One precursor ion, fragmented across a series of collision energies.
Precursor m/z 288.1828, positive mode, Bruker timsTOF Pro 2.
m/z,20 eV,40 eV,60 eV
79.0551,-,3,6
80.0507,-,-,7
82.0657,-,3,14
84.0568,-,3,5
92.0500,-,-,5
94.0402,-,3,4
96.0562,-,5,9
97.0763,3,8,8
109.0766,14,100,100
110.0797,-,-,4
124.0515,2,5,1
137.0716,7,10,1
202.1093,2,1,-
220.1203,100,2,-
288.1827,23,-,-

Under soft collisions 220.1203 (C10H14N5O+) leads; under hard collisions 109.0766 (C6H9N2+) leads.
1. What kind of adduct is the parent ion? [M+H]+
2. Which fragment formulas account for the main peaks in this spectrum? 220.1203 C10H14N5O+; 137.0716 C7H9N2O+; 109.0766 C6H9N2+
3. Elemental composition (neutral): C15H21N5O
4. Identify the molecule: N-(1-cyclopentyl-1H-pyrazol-5-yl)-2-(3,5-dimethyl-1H-pyrazol-1-yl)acetamide
5. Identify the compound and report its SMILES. Cc1cc(C)n(CC(=O)Nc2ccnn2C2CCCC2)n1
